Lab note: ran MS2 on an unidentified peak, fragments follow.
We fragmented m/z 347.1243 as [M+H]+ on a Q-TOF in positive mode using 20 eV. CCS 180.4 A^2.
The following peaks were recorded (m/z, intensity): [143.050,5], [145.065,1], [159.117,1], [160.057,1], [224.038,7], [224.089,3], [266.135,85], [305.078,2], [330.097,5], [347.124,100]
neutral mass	346.1163
precursor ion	C15H21F2N2O3S+
formula	C15H20F2N2O3S
groups	amide; sulfonamide; benzene ring
smiles	CCCN(CC(F)F)C(=O)c1cc2c(c(S(N)(=O)=O)c1)CCC2
name	N-(2,2-difluoroethyl)-N-propyl-7-sulfamoyl-2,3-dihydro-1H-indene-5-carboxamide
